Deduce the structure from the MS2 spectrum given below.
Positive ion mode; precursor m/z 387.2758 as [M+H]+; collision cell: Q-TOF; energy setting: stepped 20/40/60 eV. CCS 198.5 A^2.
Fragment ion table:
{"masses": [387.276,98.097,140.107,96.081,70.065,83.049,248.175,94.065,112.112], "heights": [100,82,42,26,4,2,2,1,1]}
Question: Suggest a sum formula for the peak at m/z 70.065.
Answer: C4H8N+
Question: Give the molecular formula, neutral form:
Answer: C22H34N4O2
Question: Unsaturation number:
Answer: 8
Question: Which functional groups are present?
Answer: amide, tertiary amine, benzene ring, piperidine
Question: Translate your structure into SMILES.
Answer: O=C(CC1CCN(C)CC1)Nc1ccc(C)c(NC(=O)CN2CCCCC2)c1
Question: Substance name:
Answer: N-{4-methyl-3-[2-(piperidin-1-yl)acetamido]phenyl}-2-(1-methylpiperidin-4-yl)acetamide
